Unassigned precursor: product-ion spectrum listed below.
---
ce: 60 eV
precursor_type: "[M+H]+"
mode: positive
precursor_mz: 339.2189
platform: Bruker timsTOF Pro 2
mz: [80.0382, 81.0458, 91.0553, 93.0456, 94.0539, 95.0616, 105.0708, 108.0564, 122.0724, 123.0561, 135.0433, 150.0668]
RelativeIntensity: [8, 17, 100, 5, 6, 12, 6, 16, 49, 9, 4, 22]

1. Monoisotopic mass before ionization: 338.2107
2. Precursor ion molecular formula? C20H27N4O+
3. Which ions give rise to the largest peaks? 150.0668 C7H8N3O+; 122.0724 C6H8N3+; 108.0564 C5H6N3+; 91.0553 C7H7+; 81.0458 C4H5N2+
4. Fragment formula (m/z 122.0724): C6H8N3+
5. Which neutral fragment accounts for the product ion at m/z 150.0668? C13H19N
6. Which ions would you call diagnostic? 91.0553 = benzyl/tropylium
7. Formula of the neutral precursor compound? C20H26N4O
8. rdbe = 10
9. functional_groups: amide, aniline nitrogen, benzene ring
10. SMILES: CN(CC(=O)NC(c1ccccc1)C1CCCCC1)c1cnccn1
